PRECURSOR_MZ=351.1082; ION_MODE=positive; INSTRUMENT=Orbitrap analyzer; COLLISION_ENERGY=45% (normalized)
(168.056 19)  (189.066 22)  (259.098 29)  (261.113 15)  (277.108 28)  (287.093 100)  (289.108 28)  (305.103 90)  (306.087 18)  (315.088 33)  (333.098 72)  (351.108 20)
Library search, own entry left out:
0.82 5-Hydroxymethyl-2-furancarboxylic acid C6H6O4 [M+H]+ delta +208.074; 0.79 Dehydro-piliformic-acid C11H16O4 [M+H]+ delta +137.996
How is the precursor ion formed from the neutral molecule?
[M+H]+
Which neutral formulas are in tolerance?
C14H18F3N2O3P (+0.6 ppm), C11H24Cl2N2O6 (-0.6 ppm), C18H14N4O4 (-1.7 ppm), C9H13F3N10S (+3.4 ppm), C11H14N10O2S (-3.6 ppm); 51 CHNOPSFCl formulas within 5 ppm
Assigned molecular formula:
C18H14N4O4
For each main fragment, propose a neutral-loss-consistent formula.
333.098 C18H13N4O3+, 315.088 C18H11N4O2+, 305.103 C17H13N4O2+, 289.108 C17H13N4O+, 287.093 C17H11N4O+, 277.108 C16H13N4O+, 259.098 C16H11N4+, 168.056 C10H6N3+
Proposed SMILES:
O=C(O)c1cccc(Nc2ccnc(Nc3ccccc3C(=O)O)n2)c1
